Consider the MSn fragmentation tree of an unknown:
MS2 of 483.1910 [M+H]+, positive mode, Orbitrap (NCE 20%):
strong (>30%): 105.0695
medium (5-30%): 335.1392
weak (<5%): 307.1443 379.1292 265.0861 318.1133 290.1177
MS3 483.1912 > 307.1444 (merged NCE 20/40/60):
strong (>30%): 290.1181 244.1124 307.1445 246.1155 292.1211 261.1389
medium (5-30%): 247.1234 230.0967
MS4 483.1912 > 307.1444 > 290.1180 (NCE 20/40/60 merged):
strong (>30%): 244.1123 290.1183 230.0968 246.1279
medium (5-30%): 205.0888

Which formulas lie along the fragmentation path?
C29H27N2O5+ -(C10H8O3)-> C19H19N2O2+ -(H3N)-> C19H16NO2+
Which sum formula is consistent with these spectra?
C29H26N2O5
SMILES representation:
Cc1noc(-c2ccc(-c3ccc(C4(C(=O)O)CC4)cc3)cc2)c1NC(=O)OC(C)c1ccccc1
